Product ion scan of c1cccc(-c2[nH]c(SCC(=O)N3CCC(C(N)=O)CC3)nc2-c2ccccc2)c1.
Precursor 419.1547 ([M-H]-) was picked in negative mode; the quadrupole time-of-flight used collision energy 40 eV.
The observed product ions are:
291.060:0.47 (C17H11N2OS-)
263.065:0.55 (C16H11N2S-)
250.057:1.00 (C15H10N2S-)
249.050:0.34 (C15H9N2S-)
Collision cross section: 198.5
